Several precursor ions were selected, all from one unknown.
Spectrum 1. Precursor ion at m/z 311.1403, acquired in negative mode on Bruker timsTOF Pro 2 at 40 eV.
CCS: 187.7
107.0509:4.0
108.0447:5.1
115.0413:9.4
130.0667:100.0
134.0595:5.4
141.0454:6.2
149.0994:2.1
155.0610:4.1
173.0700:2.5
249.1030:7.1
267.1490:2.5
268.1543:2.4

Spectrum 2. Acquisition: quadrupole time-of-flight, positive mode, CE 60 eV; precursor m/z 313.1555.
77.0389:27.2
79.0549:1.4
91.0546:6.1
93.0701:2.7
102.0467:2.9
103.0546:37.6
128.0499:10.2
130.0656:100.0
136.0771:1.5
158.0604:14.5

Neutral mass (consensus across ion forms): 312.1476 from 311.1403 as [M-H]-; 312.1482 from 313.1555 as [M+H]+
FORMULA: C18H20N2O3
FRAGMENTS: from the [M-H]- precursor, 249.1030 C16H13N2O-, 141.0454 C9H5N2-, 134.0595 C8H8NO-, 130.0667 C9H8N-, 108.0447 C6H6NO-
SMILES: Cn1ccc2c(C(=O)N3CCC4(CC3)CC4C(=O)O)cccc21
NAME: 6-(1-methyl-1H-indole-4-carbonyl)-6-azaspiro[2.5]octane-1-carboxylic acid
